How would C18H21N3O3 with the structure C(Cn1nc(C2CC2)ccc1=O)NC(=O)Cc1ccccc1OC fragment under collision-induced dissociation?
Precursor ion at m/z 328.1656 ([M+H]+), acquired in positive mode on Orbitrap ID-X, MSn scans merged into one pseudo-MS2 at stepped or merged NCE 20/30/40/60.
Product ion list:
s above 30% of base peak: 121.065, 163.086, 180.113, 192.102 | m 5-30%: 91.054, 93.070, 119.060, 328.165
